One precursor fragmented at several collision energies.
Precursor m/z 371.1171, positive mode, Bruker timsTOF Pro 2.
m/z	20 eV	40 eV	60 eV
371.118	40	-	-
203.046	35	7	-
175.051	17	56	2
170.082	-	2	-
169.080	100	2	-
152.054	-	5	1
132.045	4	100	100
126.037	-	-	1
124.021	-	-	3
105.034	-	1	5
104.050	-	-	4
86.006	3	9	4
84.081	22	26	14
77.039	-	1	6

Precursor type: [M+H]+. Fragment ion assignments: 203.046 C10H7N2O3+; 175.051 C9H7N2O2+; 169.080 C8H13N2S+; 84.081 C5H10N+. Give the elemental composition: C18H18N4O3S. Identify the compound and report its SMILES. C1(c2nccs2)CCCCN1C(=O)Cn1c(=O)[nH]c(=O)c2ccccc21.
